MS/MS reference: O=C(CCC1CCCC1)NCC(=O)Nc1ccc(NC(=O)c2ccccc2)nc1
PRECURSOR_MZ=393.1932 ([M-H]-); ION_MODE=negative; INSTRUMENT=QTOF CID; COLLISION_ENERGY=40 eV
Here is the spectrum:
|ProductMz|Abundance|
|---|---|
|269.104|100|
|212.083|67|
|180.104|8|
|134.036|5|
|191.060|5|
|107.049|4|
